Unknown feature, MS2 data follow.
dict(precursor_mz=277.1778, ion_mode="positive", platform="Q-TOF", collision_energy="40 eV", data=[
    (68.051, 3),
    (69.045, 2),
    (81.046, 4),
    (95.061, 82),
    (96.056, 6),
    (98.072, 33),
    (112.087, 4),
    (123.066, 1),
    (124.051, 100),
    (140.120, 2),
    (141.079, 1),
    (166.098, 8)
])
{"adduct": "[M+H]+", "formula": "C13H20N6O", "smiles": "Cc1cc(NC(=O)NCCc2cn[nH]c2)nn1C(C)C"}
